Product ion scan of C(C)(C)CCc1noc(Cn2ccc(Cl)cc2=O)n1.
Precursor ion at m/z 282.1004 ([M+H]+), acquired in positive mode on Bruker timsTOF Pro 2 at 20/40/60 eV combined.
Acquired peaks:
78.0342	58
79.0424	77
96.0811	91
111.9953	206
113.1078	525
114.0109	1000
142.0058	651
170.0012	542
Ion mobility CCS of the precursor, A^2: 237.9
